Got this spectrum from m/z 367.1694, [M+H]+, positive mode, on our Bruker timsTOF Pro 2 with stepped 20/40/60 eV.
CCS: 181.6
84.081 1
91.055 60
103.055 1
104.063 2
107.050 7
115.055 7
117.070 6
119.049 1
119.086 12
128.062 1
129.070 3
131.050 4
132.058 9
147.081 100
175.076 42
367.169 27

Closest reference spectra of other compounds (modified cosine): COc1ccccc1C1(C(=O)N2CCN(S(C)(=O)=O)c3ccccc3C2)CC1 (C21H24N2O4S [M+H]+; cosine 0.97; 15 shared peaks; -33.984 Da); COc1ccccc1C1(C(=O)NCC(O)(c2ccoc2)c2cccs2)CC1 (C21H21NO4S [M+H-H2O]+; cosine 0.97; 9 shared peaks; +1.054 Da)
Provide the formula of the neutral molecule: C18H26N2O4S
Can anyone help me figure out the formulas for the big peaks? 175.076 C11H11O2+, 147.081 C10H11O+, 132.058 C9H8O+, 119.086 C9H11+, 91.055 C7H7+
Assigned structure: N1(S(=O)(=O)CC)CCC(NC(=O)C2(c3ccccc3OC)CC2)CC1
Molecule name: N-[1-(ethanesulfonyl)piperidin-4-yl]-1-(2-methoxyphenyl)cyclopropane-1-carboxamide
